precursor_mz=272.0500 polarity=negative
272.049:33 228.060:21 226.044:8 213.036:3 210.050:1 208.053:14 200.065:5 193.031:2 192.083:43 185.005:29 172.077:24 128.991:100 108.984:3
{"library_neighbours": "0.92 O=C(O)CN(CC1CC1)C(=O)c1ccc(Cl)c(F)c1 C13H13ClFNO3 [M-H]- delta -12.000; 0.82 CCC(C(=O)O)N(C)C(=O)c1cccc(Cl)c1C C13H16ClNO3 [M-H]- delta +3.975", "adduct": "[M-H]-", "formula": "C12H13ClFNO3", "rdbe": "6", "smiles": "CCC(C(=O)O)N(C)C(=O)c1ccc(Cl)c(F)c1", "name": "2-[1-(4-chloro-3-fluorophenyl)-N-methylformamido]butanoic acid", "instrument": "Bruker timsTOF Pro 2", "collision_energy": "20 eV", "ccs": "221.8"}
